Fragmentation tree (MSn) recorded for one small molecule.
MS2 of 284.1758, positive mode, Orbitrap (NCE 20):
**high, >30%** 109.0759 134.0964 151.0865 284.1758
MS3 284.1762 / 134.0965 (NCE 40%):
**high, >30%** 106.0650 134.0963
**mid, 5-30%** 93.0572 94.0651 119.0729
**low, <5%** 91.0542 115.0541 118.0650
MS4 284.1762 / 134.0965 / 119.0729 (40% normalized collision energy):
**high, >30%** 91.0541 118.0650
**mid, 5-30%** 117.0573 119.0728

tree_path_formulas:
C17H22N3O+, minus C8H10N2O gives C9H12N+, minus CH3 gives C8H9N+
1. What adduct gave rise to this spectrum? [M+H]+
2. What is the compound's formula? C17H21N3O
3. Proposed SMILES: C(CC(=O)N1CC(C)c2ccccc21)c1c(C)n[nH]c1C
4. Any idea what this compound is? 3-(3,5-dimethyl-1H-pyrazol-4-yl)-1-(3-methyl-2,3-dihydro-1H-indol-1-yl)propan-1-one
